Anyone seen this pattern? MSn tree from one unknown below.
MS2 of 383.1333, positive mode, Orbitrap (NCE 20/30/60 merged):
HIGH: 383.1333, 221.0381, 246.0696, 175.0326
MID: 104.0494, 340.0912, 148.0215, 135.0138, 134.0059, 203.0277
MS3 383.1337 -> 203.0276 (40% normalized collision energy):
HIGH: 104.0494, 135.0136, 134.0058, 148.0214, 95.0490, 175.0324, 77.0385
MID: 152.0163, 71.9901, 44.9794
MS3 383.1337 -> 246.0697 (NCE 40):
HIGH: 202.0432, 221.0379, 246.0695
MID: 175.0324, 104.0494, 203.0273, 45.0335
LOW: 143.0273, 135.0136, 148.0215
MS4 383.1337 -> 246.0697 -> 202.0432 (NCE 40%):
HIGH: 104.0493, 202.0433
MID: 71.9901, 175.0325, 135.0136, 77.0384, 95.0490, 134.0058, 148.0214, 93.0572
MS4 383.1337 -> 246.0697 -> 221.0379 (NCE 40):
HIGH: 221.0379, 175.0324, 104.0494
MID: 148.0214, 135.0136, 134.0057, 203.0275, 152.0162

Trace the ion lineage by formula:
C20H20FN4OS+ -(C10H13FN2)-> C10H7N2OS+
C20H20FN4OS+ -(C8H8FN)-> C12H12N3OS+ -(C2H4O)-> C10H8N3S+
ADDUCT: [M+H]+
FORMULA: C20H19FN4OS
SMILES: O=C(c1csc(Nc2ccccc2)n1)N1CCN(c2ccccc2F)CC1
